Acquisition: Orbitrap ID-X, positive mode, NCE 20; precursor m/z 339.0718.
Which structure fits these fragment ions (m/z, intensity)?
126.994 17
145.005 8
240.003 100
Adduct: [M+H]+. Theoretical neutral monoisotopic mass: 338.0645. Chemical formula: C13H14ClF3N2O3. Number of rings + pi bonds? 6. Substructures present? urea; benzene ring; trifluoromethyl; aryl chloride. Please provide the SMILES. O=C(NC(C)CC)NC1(C(F)(F)F)Oc2ccc(Cl)cc2O1.
